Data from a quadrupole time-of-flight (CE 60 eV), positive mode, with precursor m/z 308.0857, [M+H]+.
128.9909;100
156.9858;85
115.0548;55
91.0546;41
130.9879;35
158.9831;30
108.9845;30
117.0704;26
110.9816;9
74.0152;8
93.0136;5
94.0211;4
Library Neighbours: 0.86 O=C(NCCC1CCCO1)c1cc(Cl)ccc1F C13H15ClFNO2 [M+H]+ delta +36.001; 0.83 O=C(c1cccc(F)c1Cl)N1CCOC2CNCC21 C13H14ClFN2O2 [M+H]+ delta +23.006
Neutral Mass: 307.0775
Formula: C16H15ClFNO2
Fragments: 156.9858 C7H3ClFO+, 128.9909 C6H3ClF+, 91.0546 C7H7+
Diagnostic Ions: 91.0546 = benzyl/tropylium
Name: 2-chloro-6-fluoro-N-(2-hydroxy-3-phenylpropyl)benzamide
Smiles: O=C(NCC(O)Cc1ccccc1)c1c(F)cccc1Cl
